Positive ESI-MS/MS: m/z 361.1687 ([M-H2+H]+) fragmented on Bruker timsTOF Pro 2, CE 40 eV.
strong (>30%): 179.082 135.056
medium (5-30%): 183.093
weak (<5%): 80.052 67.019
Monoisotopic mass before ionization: 362.1743. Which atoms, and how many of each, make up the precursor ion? C21H21N4O2+. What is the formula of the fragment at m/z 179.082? C9H11N2O2+. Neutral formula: C21H22N4O2. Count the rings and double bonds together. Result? 13. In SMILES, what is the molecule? CC1Cc2c(C(=O)N3CC=C(c4ccc(C#N)cc4)CC3)n[nH]c2C(C)O1.
